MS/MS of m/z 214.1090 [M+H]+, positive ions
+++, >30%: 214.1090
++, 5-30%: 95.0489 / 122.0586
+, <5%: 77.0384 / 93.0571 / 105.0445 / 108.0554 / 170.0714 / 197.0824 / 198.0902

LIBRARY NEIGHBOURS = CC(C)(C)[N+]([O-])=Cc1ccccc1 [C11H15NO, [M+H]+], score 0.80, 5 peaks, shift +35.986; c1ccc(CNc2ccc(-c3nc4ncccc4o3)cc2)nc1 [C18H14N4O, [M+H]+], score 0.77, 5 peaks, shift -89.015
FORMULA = C11H11N5
PRECURSOR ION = C11H12N5+
CLASS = Organoheterocyclic compounds > Pyridines and derivatives > Aminopyridines and derivatives
GROUPS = benzene ring, pyridine
SMILES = Nc1ccc(N=Nc2ccccc2)c(N)n1
NAME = phenazopyridine
INSTRUMENT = Orbitrap ID-X
COLLISION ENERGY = 20% (normalized)
